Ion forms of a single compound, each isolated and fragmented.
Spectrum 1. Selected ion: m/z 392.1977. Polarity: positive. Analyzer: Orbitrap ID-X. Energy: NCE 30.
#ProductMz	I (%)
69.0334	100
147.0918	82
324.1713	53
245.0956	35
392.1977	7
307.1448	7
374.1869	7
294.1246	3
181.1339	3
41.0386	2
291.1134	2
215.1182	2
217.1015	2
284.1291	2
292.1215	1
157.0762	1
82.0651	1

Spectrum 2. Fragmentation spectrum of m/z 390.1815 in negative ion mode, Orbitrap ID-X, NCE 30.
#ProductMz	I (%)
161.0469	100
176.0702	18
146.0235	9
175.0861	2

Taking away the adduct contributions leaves 391.1904 from 392.1977 as [M+H]+; 391.1888 from 390.1815 as [M-H]-.
Formula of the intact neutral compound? C23H25N3O3
Assign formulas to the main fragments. from the [M+H]+ precursor, 374.1869 C23H24N3O2+; 324.1713 C19H22N3O2+; 307.1448 C19H19N2O2+; 147.0918 C9H11N2+; 69.0334 C4H5O+
Tentative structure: CCC1=Nc2ccccc2N=C(NC(=O)C2CC2)C1c1ccc(OC)c(OC)c1
